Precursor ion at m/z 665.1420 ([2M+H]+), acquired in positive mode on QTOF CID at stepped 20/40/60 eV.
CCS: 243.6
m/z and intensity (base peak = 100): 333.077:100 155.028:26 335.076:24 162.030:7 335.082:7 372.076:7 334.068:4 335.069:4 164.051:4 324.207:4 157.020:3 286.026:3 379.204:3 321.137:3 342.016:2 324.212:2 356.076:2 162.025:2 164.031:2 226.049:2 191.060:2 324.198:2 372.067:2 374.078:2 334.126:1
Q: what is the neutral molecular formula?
C15H13ClN4O3
Top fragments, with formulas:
162.030 C7H4N3O2+
Identify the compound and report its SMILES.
COc1ccc(CNC(=O)c2cnc3[nH]c(=O)[nH]c3c2)cc1Cl
